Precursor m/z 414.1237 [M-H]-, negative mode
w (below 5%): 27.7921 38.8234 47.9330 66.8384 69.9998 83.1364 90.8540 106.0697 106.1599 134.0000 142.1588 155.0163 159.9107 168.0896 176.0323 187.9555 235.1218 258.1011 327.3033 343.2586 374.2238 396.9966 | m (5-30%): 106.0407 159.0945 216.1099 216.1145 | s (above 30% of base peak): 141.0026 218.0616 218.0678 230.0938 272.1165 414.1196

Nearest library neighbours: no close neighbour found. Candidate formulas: C19H21N5O4S (-1.1 ppm), C15H14F5N9 (+4.2 ppm), C11H19F6N5O5 (+4.7 ppm), C11H17F4N9O4 (-7.2 ppm), C9H19ClF5N9O2 (+9.5 ppm); 171 CHNOPSFCl formulas within 10 ppm. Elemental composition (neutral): C19H21N5O4S. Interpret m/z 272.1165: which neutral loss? C6H6O2S. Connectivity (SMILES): CCC(CS(=O)(=O)c1ccccc1)NC(=O)c1cnn(-c2ccc(=O)[nH]n2)c1C. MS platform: Bruker timsTOF Pro 2. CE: 40 eV. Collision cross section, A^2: 203.9.
